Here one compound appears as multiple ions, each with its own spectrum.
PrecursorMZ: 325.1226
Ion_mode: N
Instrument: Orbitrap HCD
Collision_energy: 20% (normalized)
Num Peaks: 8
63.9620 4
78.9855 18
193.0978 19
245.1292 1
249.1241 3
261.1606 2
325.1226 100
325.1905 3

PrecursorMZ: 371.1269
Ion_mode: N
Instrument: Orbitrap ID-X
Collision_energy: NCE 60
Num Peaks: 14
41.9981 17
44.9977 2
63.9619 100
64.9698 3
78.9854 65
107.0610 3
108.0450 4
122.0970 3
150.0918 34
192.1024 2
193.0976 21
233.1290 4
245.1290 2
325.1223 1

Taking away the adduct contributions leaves 326.1299 from 325.1226 as [M-H]-, 326.1287 from 371.1269 as [M+HCOO]-.
1. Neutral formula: C15H22N2O4S
2. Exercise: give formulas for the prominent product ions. from the [M+HCOO]- precursor, 193.0976 C10H13N2O2-, 150.0918 C9H12NO-, 78.9854 CH3O2S-, 63.9619 O2S-, 41.9981 CNO-
3. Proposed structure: CC(C)Cc1cc(C(=O)NC2(C)CCS(=O)(=O)C2)cc(=O)[nH]1
